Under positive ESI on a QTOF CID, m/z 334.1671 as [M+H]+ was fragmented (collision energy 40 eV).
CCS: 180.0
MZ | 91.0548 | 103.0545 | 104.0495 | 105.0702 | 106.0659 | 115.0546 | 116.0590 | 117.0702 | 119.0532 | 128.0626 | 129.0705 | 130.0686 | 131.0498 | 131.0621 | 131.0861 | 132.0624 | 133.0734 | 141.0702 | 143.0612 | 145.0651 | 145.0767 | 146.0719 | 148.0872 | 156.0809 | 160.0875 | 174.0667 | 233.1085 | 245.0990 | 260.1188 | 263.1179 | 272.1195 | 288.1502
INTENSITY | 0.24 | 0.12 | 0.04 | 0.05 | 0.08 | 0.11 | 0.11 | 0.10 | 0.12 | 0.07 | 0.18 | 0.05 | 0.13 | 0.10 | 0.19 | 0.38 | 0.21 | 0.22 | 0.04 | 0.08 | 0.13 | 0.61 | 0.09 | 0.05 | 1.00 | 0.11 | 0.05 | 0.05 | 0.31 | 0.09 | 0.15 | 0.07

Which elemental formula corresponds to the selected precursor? C19H20N5O+. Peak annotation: 141.0702 C11H9+; 131.0861 C10H11+; 91.0548 C7H7+. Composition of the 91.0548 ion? C7H7+. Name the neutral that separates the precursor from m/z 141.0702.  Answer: C8H11N5O. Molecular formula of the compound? C19H19N5O. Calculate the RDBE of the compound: 13. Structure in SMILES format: Cc1ccc(-n2nnnc2N2CCC3(C2)OCc2ccccc23)cc1. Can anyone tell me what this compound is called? 1'-[1-(4-methylphenyl)-1H-1,2,3,4-tetrazol-5-yl]-3H-spiro[2-benzofuran-1,3'-pyrrolidine].
